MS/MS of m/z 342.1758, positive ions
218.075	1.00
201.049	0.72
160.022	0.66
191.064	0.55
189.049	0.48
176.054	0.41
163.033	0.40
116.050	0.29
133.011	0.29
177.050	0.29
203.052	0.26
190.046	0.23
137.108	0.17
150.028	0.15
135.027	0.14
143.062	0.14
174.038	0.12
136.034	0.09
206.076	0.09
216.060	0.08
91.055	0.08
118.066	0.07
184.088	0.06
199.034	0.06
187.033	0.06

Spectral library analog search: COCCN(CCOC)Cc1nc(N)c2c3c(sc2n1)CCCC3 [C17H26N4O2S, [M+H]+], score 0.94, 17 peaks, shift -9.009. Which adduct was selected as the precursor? [M+H]+. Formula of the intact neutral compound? C18H23N5S. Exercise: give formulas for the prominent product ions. 218.075 C11H12N3S+, 203.052 C10H9N3S+, 201.049 C11H9N2S+, 191.064 C10H11N2S+, 190.046 C9H8N3S+, 189.049 C10H9N2S+, 174.038 C10H8NS+, 137.108 C8H13N2+. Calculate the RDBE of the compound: 10. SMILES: CC1(C#N)CCN(Cc2nc(N)c3c4c(sc3n2)CCCC4)CC1. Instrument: Bruker timsTOF Pro 2. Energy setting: 60 eV. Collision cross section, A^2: 181.4.
